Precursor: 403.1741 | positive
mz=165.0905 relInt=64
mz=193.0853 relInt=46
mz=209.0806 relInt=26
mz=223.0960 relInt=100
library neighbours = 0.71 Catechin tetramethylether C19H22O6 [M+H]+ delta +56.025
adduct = [M+H]+
neutral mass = 402.1679
candidate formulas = C20H28F2O4S (-2.0 ppm), C22H26O7 (-2.6 ppm), C13H28F2N6O2S2 (-3.7 ppm), C18H23ClN8O (-3.8 ppm); 67 CHNOPSFCl formulas within 5 ppm
formula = C22H26O7
name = 1-(2,5-dimethoxy-4-methylphenyl)-2-[2-(2,5-dimethoxy-4-methylphenyl)-2-oxoethoxy]ethanone
smiles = COc1cc(C(=O)COCC(=O)c2cc(OC)c(C)cc2OC)c(OC)cc1C
instrument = Orbitrap ID-X
collision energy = NCE 20
